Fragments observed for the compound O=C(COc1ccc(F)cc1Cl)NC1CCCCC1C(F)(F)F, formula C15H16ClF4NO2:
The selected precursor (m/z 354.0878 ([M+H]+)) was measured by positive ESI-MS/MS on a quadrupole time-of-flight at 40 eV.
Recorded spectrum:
> 30 %: [159.001]
5–30 %: [95.030 109.045 111.061 128.991 130.059 131.007 131.067 166.084 180.101 189.096 194.079]
≤ 5 %: [81.070 125.040 149.059 168.099 209.103]
